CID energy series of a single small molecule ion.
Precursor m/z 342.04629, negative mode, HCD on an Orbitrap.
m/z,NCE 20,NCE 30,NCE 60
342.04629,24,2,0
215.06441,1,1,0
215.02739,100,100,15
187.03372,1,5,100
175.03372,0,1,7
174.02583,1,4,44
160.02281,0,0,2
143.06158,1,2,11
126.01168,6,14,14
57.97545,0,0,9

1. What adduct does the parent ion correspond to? [M-H]-
2. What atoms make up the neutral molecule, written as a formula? C17H14ClN3OS
3. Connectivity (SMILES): O=C(CSc1ncc(-c2ccccc2)[nH]1)Nc1cccc(Cl)c1
